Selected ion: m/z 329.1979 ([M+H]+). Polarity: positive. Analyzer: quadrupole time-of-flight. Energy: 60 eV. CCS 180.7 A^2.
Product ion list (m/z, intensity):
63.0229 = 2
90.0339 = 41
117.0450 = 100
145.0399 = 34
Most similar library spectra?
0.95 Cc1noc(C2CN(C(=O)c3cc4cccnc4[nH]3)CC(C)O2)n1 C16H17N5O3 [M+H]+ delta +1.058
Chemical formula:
C18H24N4O2
Annotate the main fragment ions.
145.0399 C8H5N2O+, 117.0450 C7H5N2+, 90.0339 C6H4N+
Molecular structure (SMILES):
c1n[nH]c2cccc(C(=O)N3CCC(C(=O)N(C)C(C)C)CC3)c12
